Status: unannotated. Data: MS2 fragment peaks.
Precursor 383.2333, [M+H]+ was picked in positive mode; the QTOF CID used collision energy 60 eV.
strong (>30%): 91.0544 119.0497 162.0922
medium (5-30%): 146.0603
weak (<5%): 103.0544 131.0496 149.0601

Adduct [M+H]+ -> M = 383.2333 - 1.0073 = 382.2260 Da
Considering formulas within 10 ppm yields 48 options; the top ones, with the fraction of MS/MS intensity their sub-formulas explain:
C16H30N8OS -0.8 ppm, 100%
C23H30N2O3 +1.0 ppm, 100%
C20H31FN2O4 -2.0 ppm, 100%
C18H31ClN6O +3.2 ppm, 100%
C17H31N6O2P +3.7 ppm, 100%
The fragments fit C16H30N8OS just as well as C23H30N2O3, but the true formula is C23H30N2O3 (+1.0 ppm, RDBE 10).
Assign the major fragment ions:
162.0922 C10H12NO+, loss of C13H19NO2
146.0603 C9H8NO+, loss of C14H23NO2
131.0496 C9H7O+, loss of C14H24N2O2
119.0497 C8H7O+, loss of C15H24N2O2
91.0544 C7H7+, loss of C16H24N2O3; benzyl/tropylium
Taken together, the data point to {[2-(6,7-diethoxy-1,2,3,4-tetrahydroisoquinoline-2-carbonyl)phenyl]methyl}dimethylamine (C23H30N2O3; CCOc1cc2c(cc1OCC)CN(C(=O)c1ccccc1CN(C)C)CC2).
